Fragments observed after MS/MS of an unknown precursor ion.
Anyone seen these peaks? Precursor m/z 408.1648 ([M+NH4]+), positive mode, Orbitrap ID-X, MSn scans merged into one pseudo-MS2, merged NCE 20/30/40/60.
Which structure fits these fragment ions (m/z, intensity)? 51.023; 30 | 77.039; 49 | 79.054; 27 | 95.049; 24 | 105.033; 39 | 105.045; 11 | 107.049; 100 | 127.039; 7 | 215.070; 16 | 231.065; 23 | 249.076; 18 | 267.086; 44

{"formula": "C20H22O8", "smiles": "O=C(OCC1OC(Oc2ccccc2CO)C(O)C(O)C1O)c1ccccc1", "name": "Populin", "reported_from": "Populus tremuloides, Populus tremula, Populus grandidentata and others"}
